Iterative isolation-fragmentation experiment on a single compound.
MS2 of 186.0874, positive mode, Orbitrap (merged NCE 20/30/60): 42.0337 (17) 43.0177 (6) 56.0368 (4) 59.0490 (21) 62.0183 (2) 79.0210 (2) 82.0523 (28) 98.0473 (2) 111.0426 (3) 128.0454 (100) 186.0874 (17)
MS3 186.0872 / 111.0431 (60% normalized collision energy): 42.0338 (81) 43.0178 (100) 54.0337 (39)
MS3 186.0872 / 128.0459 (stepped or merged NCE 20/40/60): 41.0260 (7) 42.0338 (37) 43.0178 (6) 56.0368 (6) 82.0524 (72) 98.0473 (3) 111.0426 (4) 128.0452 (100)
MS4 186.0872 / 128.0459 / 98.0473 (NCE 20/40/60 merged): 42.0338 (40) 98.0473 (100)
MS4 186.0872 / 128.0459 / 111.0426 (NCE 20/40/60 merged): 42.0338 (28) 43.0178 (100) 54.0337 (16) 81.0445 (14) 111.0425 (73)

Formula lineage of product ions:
C7H12N3O3+, minus C3H6O gives C4H6N3O2+, minus NO gives C4H6N2O+
C7H12N3O3+, minus C3H6O gives C4H6N3O2+, minus HO gives C4H5N3O+
Question: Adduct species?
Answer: [M+H]+
Question: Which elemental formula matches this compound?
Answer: C7H11N3O3
Question: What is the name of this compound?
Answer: Secnidazole
Question: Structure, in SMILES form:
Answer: Cc1ncc([N+](=O)[O-])n1CC(C)O
